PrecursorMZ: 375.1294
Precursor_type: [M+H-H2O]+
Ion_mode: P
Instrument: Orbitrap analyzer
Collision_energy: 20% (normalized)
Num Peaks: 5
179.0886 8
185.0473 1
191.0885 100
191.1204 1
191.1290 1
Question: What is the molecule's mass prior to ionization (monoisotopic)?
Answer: 392.1325
Question: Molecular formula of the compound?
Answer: C20H25ClN2O2S
Question: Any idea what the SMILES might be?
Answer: CC(O)c1ccc(C2(CNC(=O)NCc3ccc(Cl)cc3)CCCC2)s1
